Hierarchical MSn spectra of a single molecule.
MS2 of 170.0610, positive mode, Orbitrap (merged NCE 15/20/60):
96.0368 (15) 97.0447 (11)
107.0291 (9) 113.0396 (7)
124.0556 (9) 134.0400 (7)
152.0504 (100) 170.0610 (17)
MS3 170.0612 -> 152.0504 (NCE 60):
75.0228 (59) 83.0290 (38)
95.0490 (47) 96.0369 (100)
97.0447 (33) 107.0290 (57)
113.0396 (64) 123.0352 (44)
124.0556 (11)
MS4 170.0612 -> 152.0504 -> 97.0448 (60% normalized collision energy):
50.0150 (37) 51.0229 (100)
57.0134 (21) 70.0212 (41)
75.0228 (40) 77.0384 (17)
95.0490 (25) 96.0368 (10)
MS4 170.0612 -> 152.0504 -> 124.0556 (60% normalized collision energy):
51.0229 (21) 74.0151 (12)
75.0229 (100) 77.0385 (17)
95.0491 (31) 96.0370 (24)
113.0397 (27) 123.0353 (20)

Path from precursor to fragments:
C8H9FNO2+ -(H2O)-> C8H7FNO+ -(C2HNO)-> C6H6F+
C8H9FNO2+ -(H2O)-> C8H7FNO+ -(CO)-> C7H7FN+
What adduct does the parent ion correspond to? [M+H]+. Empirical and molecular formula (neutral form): C8H8FNO2. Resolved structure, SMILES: CNc1ccc(F)cc1C(=O)O.
